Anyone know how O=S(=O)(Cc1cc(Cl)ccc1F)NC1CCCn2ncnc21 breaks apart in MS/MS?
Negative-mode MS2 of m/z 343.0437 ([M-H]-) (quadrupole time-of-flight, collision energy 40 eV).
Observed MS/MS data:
63.963|51.8 [O2S-],
68.026|9.7 [C2H2N3-],
77.966|4.2 [NO2S-],
143.007|100.0 [C7H5ClF-],
154.005|5.7,
183.965|2.5,
200.037|3.8,
200.964|6.8,
201.972|2.1 [C7H5ClNO2S-],
275.067|2.0
